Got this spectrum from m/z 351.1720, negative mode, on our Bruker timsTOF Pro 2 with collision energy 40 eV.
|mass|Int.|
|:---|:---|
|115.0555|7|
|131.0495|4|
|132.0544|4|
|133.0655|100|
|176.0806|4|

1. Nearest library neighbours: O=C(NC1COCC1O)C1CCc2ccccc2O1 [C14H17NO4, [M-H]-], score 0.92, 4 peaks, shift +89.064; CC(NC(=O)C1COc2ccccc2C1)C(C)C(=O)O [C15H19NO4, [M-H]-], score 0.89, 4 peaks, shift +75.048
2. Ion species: [M-H]-
3. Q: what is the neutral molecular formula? C21H24N2O3
4. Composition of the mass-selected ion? C21H23N2O3-
5. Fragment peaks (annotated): 133.0655 C9H9O-; 131.0495 C9H7O-; 115.0555 C9H7-
6. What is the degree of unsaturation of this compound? 11
7. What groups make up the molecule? amide, benzene ring
8. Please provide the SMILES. CC(C)C(=O)Nc1ccc(CNC(=O)C2OCCc3ccccc32)cc1
